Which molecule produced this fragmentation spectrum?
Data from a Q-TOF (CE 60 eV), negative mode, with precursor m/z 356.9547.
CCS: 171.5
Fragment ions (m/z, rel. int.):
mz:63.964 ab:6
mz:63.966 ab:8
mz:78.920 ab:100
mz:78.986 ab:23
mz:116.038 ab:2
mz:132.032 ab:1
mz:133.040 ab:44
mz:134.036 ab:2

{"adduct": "[M-H]-", "neutral_mass": "357.9623", "precursor_ion": "C12H10BrN2O4S-", "fragments": "133.040 C7H5N2O-, 78.986 CH3O2S-, 78.920 Br-, 63.964 O2S-", "diagnostic_ions": "78.920 = bromide", "formula": "C12H11BrN2O4S", "rdbe": "8", "groups": "amide, aniline nitrogen, sulfonamide, benzene ring, furan, aryl bromide", "smiles": "N(C(=O)c1ccc(Br)o1)c1ccccc1NS(C)(=O)=O"}
